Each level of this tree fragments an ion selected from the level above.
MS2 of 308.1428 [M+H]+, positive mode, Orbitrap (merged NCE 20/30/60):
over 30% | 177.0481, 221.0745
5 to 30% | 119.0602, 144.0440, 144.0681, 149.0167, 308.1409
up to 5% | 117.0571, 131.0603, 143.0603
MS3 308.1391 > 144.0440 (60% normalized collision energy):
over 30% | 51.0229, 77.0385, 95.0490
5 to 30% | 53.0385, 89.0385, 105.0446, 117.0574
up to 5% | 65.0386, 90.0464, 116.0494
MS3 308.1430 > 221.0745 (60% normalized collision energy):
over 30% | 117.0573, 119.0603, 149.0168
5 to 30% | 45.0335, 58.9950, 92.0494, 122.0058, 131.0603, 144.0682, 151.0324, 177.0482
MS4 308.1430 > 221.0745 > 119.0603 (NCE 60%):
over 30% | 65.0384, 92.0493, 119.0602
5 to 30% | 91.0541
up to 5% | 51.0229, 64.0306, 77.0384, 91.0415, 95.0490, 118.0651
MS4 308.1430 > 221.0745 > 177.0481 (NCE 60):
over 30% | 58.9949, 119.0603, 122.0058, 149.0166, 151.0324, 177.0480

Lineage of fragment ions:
C15H22N3O2S+ -(C6H16N2OS)-> C9H6NO+
C15H22N3O2S+ -(C4H9NO)-> C11H13N2OS+ -(C4H6OS)-> C7H7N2+
C15H22N3O2S+ -(C4H9NO)-> C11H13N2OS+ -(C2H4O)-> C9H9N2S+
formula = C15H21N3O2S
smiles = CCCC(=O)NC(=S)Nc1ccccc1N1CCOCC1
